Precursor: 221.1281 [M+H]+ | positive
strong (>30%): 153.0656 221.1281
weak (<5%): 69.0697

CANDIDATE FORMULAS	C12H16N2O2 (-1.6 ppm), C7H17ClN6 (+2.3 ppm)
FORMULA	C12H16N2O2
PRECURSOR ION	C12H17N2O2+
FRAGMENTS	153.0656 C7H9N2O2+; 69.0697 C5H9+
GROUPS	carboxylic acid; pyridine
SMILES	CN(c1cc(C(=O)O)ccn1)C1CCCC1
INSTRUMENT	Orbitrap ID-X
COLLISION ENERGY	NCE 20%
